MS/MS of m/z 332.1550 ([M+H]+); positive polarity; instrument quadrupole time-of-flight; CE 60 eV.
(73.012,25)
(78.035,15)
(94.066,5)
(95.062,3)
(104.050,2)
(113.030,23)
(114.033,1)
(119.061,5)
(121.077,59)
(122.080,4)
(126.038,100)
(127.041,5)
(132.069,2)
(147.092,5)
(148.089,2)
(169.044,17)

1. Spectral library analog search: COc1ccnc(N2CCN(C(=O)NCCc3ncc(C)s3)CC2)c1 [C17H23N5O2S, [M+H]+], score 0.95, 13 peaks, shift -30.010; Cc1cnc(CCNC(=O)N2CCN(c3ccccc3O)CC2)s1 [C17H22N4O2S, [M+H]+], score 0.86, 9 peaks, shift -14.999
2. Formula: C16H21N5OS
3. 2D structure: Cc1cnc(CCNC(=O)N2CCN(c3ccccn3)CC2)s1
